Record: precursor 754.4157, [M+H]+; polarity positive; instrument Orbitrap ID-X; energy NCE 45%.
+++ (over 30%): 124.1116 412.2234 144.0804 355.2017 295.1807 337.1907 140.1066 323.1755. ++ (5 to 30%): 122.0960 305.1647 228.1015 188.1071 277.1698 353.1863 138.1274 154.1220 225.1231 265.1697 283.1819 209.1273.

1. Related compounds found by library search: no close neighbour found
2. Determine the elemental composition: C43H55N5O7
3. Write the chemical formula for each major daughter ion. 355.2017 C21H27N2O3+, 337.1907 C21H25N2O2+, 295.1807 C19H23N2O+, 140.1066 C8H14NO+, 124.1116 C8H14N+
4. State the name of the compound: Desacetylvinblastine amide
5. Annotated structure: CCC1(O)CC2CN(CCc3c([nH]c4ccccc34)C(C(=O)OC)(c3cc4c(cc3OC)N(C)C3C(O)(C(N)=O)C(O)C5(CC)C=CCN6CCC43C65)C2)C1
6. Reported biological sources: Catharanthus roseus
